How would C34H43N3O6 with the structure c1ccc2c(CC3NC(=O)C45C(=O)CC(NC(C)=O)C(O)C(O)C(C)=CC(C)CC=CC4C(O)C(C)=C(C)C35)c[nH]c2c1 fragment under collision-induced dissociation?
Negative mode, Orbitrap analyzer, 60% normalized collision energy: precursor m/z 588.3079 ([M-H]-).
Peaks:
57.034 (0.13), 97.065 (0.19) C6H9O-, 101.024 (1.00), 116.050 (0.11) C8H6N-, 142.066 (0.07) C10H8N-
160.076 (0.05), 238.123 (0.05) C16H16NO-
